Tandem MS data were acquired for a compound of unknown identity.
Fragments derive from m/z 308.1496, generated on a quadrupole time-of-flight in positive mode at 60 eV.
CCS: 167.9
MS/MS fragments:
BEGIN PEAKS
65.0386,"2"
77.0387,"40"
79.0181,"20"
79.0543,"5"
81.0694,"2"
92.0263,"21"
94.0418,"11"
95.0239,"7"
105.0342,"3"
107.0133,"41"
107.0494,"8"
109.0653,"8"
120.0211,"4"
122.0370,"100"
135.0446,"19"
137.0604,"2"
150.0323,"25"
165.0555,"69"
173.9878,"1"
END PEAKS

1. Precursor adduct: [M+H]+
2. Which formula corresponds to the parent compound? C16H21NO5
3. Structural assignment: COc1ccc(C(=O)NC2(C(=O)O)CCCCC2)c(OC)c1
